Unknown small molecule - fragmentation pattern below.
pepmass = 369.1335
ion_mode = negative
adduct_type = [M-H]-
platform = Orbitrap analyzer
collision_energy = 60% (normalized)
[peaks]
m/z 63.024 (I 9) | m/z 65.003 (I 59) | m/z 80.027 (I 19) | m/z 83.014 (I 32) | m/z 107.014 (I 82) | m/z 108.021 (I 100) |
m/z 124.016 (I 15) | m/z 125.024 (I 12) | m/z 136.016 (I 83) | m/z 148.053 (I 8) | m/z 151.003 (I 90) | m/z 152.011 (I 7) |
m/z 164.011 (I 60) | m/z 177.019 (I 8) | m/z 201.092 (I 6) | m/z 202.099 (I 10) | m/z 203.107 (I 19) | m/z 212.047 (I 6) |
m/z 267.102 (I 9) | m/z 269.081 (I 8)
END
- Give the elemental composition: C21H22O6
- Class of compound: Flavans
- Propose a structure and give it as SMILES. COc1cc(C2CC(=O)c3c(O)cc(O)cc3O2)cc(CC=C(C)C)c1O
- Name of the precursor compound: 5'-Prenylhomoeriodictyol
